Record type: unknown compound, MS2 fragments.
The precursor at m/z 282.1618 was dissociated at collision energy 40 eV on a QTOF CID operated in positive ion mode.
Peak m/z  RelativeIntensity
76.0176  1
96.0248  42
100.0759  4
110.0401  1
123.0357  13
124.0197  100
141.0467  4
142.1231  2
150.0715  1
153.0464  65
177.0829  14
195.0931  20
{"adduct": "[M+H]+", "neutral_losses": "C4H9NO (morpholine) to 195.0931", "formula": "C14H20FN3O2", "smiles": "C1CN(CC(C)CNC(=O)c2ccc(F)cn2)CCO1"}
